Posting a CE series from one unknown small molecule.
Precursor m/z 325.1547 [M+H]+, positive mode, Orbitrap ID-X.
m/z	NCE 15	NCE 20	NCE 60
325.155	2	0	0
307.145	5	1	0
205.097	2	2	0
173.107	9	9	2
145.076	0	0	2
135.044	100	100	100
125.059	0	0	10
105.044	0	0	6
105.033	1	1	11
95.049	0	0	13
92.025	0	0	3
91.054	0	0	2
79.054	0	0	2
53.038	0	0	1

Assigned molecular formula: C19H20N2O3
Report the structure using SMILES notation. CCC1=NN(C(=O)c2ccc(OC)cc2)C(O)(c2ccccc2)C1
